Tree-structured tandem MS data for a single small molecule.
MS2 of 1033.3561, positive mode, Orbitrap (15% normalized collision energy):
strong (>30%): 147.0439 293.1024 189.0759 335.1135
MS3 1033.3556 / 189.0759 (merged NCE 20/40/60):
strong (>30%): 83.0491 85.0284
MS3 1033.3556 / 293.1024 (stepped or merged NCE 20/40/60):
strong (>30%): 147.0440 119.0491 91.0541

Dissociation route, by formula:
C49H61O24+, minus C41H48O19 gives C8H13O5+
{"adduct": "[M+H]+", "formula": "C49H60O24", "class": "Organooxygen compounds / Carbohydrates and carbohydrate conjugates", "smiles": "CC(=O)OC1C(C)OC(OC2C(C)OC(OC3C(C)OC(c4c(O)cc(OC5OC(CO)C(O)C5O)c(C(=O)CCc5ccc(O)cc5)c4O)C(O)C3O)C(O)C2OC(=O)C=Cc2ccc(O)cc2)C(O)C1O"}
